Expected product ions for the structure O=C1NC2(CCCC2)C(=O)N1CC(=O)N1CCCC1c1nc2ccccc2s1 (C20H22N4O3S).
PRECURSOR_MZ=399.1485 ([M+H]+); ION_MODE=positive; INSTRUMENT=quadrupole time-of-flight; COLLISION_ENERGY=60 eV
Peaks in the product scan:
# M/Z, Intensity, Annotation
70.066, 11, C4H8N+
82.066, 2, C5H8N+
96.081, 8, C6H10N+
109.011, 3, 
110.061, 6, C6H8NO+
136.022, 18, C7H6NS+
139.087, 28, C7H11N2O+
148.021, 6, C8H6NS+
149.029, 3, 
154.066, 4, 
155.074, 7, 
167.081, 3, C8H11N2O2+
173.030, 100, C10H7NS+
175.026, 6, 
186.038, 10, C11H8NS+
188.054, 89, C11H10NS+
190.051, 7, C10H8NO3+
Collision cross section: 191.8
